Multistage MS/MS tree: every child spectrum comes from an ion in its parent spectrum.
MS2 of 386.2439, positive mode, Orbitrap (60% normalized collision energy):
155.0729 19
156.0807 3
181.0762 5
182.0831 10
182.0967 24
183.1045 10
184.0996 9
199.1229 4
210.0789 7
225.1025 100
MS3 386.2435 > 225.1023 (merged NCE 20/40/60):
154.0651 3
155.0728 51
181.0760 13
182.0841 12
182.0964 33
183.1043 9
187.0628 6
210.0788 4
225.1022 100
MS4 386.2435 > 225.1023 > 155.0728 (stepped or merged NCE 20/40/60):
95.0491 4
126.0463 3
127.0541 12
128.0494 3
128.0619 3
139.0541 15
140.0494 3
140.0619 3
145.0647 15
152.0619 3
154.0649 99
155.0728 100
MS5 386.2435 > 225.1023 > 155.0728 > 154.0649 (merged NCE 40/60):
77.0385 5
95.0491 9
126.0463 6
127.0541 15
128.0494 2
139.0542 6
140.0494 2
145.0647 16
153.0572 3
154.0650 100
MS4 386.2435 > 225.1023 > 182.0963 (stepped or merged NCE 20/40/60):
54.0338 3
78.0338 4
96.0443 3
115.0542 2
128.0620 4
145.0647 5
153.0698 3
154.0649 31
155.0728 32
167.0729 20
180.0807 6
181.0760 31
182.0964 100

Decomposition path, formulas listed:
C22H32N3O3+ -(C8H19NO2)-> C14H13N2O+ -(C3H4NO)-> C11H9N+ -(H)-> C11H8N+
C22H32N3O3+ -(C8H19NO2)-> C14H13N2O+ -(CHNO)-> C13H12N+
adduct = [M+H]+
formula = C22H31N3O3
smiles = CC(NC(=O)NC(CO)CC(O)C(C)(C)C)c1ccc(-c2ccncc2)cc1
